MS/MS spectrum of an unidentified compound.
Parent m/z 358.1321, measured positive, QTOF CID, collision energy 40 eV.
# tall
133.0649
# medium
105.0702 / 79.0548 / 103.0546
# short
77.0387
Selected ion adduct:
[M+H]+
Monoisotopic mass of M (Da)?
357.1244
What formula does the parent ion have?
C19H21ClN3O2+
Major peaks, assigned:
133.0649 C9H9O+, 105.0702 C8H9+, 79.0548 C6H7+
Looking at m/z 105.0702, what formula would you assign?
C8H9+
Precursor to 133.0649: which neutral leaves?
C10H12ClN3O
Are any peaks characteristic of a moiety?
77.0387 = phenyl
Which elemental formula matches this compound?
C19H20ClN3O2
Index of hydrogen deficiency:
11
Groups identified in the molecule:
amide; benzene ring; pyridine; piperazine; aryl chloride
What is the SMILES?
CCc1ccc(C(=O)N2CCN(C(=O)c3ccc(Cl)cn3)CC2)cc1
Known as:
1-(5-chloropyridine-2-carbonyl)-4-(4-ethylbenzoyl)piperazine
